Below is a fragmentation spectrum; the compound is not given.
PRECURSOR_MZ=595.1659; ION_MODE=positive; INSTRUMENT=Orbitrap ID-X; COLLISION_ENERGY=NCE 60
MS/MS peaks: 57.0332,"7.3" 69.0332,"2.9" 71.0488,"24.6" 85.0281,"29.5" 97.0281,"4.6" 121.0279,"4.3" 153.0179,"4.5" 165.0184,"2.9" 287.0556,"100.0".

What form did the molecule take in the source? [M+H]+. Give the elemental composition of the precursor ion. C27H31O15+. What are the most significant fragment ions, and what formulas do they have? 287.0556 C15H11O6+, 153.0179 C7H5O4+, 121.0279 C7H5O2+, 97.0281 C5H5O2+, 85.0281 C4H5O2+, 71.0488 C4H7O+, 57.0332 C3H5O+. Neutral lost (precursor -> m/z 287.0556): C12H20O9. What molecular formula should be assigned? C27H30O15. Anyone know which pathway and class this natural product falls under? Shikimates and Phenylpropanoids > Flavonoids. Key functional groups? phenol; alcohol; glycoside; benzene ring. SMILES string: CC1OC(OCC2OC(Oc3c(-c4ccc(O)cc4)oc4cc(O)cc(O)c4c3=O)C(O)C(O)C2O)C(O)C(O)C1O. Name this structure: Nicotiflorin. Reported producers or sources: Ginkgo biloba, Camellia sinensis, Prunus avium and others.
